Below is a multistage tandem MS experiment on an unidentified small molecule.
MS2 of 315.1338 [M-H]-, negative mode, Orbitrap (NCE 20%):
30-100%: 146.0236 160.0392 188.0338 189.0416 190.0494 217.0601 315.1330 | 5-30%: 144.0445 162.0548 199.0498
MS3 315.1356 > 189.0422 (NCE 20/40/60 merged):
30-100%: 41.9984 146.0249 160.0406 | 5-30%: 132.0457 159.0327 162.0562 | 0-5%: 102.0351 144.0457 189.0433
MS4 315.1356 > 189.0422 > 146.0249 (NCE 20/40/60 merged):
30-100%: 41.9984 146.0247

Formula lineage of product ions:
C17H19N2O4- -(C7H12NO)-> C10H7NO3- -(C2H3O)-> C8H4NO2-
Suggest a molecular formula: C17H20N2O4. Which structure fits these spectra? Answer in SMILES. O=c1[nH]n(CC2COC3(CCCCC3)O2)c(=O)c2ccccc12.
